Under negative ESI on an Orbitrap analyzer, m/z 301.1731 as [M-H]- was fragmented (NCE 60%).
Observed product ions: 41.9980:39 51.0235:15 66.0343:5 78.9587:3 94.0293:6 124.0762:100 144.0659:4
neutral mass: 302.1806
candidate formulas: C15H24F2N2O2 (-0.7 ppm), C16H28FO2P (-2.4 ppm), C10H22N8O3 (-3.7 ppm), C8H21F3N8O (+4.4 ppm), C12H25F3N2O3 (-4.5 ppm); 11 CHNOPSFCl formulas within 5 ppm
formula: C15H24F2N2O2
smiles: CC(C)NC(=O)C1CCCC(NC(=O)C2C(C)C2(F)F)C1
